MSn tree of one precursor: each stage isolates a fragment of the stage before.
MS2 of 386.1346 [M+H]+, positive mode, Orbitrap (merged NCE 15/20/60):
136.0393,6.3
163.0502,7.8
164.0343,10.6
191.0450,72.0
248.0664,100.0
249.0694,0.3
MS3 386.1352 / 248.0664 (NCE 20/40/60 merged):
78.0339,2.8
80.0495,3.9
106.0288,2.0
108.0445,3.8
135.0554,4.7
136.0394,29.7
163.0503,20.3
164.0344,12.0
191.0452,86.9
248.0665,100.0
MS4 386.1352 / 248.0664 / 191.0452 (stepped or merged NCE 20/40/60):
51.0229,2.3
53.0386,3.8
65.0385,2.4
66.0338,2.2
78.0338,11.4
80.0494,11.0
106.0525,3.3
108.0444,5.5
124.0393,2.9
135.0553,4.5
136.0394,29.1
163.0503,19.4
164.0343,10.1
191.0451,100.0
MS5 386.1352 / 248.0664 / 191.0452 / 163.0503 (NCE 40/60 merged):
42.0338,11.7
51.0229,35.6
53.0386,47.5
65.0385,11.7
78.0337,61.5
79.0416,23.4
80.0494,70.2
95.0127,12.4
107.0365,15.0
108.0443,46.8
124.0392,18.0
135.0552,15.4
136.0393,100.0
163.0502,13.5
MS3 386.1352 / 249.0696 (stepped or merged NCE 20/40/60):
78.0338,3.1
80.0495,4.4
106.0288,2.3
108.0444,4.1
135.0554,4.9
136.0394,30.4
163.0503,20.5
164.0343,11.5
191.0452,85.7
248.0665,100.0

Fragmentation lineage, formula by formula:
C19H20N3O6+, minus C8H10O2 gives C11H10N3O4+, minus C2H3NO gives C9H7N2O3+, minus CO gives C8H7N2O2+
Write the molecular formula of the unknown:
C19H19N3O6
Annotation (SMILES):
COc1cccc(C2C3=C(COC3=O)Nc3c2c(=O)n(C)c(=O)n3C)c1OC
